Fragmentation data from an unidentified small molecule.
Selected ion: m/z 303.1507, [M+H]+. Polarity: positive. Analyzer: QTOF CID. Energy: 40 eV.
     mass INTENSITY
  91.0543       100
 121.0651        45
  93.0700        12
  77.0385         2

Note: [M+H]+ assumed; M = 303.1507 - 1.0073 = 302.1434 Da.
With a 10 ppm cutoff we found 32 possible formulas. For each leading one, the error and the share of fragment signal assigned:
C18H23O2P -0.5 ppm, 100%
C19H23ClO -1.1 ppm, 100%
C17H19FN2O2 +1.2 ppm, 100%
C20H18N2O +5.0 ppm, 100%
No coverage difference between C17H19FN2O2 and C18H23O2P was observed; formula = C17H19FN2O2 (+1.2 ppm, RDBE 9).
The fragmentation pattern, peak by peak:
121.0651 C8H9O+, loss of C9H11FN2O
93.0700 C7H9+, loss of C10H11FN2O2
91.0543 C7H7+, loss of C10H13FN2O2; benzyl/tropylium
Observed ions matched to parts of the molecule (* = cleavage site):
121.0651 *Cc1ccccc1OC
So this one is 1-[2-(4-fluorophenyl)ethyl]-3-[(2-methoxyphenyl)methyl]urea, C17H19FN2O2, with SMILES COc1ccccc1CNC(=O)NCCc1ccc(F)cc1.
